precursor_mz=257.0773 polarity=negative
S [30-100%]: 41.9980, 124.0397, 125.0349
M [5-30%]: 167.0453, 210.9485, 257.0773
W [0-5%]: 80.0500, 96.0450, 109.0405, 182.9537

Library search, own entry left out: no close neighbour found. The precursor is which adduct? [M-H]-. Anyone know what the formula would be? C10H14N2O6. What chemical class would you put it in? Pyrimidine nucleosides. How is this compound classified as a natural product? Carbohydrates > Nucleosides > Pyrimidine nucleos(t)ides. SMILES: Cc1cn(C2OC(CO)C(O)C2O)c(=O)[nH]c1=O. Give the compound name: 5-Methyluridine. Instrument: Orbitrap ID-X. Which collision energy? NCE 30%.
